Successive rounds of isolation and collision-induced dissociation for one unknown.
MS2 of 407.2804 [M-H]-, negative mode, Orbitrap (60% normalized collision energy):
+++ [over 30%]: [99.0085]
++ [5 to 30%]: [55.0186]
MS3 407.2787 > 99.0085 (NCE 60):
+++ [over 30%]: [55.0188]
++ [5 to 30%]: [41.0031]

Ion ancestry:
C24H39O5- -(C20H36O2)-> C4H3O3-
1. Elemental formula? C24H40O5
2. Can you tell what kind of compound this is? Diterpenoids
3. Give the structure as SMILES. C=C1CCC2C(C)(C)C(O)CCC2(C)C1CCC(C)CCOC(=O)CCC(=O)O
